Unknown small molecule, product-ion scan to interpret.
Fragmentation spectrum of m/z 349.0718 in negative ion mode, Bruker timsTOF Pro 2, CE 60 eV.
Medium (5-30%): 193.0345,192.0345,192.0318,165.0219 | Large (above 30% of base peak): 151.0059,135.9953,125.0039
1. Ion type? [M-H]-
2. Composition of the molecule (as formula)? C15H15ClN4O4
3. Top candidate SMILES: Cc1nn(-c2cccc(Cl)c2)nc1C(=O)N1CCOC(C(=O)O)C1
